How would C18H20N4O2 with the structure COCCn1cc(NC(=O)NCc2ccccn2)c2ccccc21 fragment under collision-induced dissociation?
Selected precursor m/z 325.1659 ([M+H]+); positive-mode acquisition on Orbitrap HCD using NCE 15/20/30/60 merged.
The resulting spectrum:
109.0758=100%
110.0598=76%
135.0550=79%
143.0602=24%
185.0709=41%
191.1178=13%
217.0972=51%
325.1658=33%
